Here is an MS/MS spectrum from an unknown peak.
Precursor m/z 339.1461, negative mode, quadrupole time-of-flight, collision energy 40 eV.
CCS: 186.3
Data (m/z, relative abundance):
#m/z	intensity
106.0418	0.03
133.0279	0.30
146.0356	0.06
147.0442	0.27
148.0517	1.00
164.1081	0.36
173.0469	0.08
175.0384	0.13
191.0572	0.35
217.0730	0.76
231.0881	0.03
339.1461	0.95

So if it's [M-H]-, the molecule itself is 339.1461 + 1.0073 = 340.1534 Da.
Of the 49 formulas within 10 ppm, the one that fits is C18H20N4O3 (-0.5 ppm, RDBE 11).
Interpretation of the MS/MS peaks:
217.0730 C10H9N4O2-, loss of C8H10O
191.0572 C8H7N4O2-, loss of C10H12O
173.0469 C8H5N4O-, loss of C10H14O2
164.1081 C10H14NO-, loss of C8H5N3O2
148.0517 C7H6N3O-, loss of C11H13NO2
Substructures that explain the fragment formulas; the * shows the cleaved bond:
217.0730 *C(C)NC(=O)c1cnc2c(cnn2C)c1O
191.0572 *NC(=O)c1cnc2c(cnn2C)c1O
173.0469 *NC(=O)c1cnc2c(cnn2C)c1*
164.1081 *NC(C)CCc1ccc(O)cc1
These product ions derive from O=C(NC(C)CCc1ccc(O)cc1)c1cnc2c(cnn2C)c1O, molecular formula C18H20N4O3.
